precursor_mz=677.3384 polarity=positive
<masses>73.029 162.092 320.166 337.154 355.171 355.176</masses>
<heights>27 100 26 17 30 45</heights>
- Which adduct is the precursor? [2M+H]+
- What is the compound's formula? C17H26N2O3S
- Which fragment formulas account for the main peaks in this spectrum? 162.092 C10H12NO+
- Proposed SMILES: Cc1cc(C(=O)NC2CCCCC2S(C)(=O)=O)c(C)n1C1CC1
- Which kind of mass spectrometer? Bruker timsTOF Pro 2
- CE: 40 eV
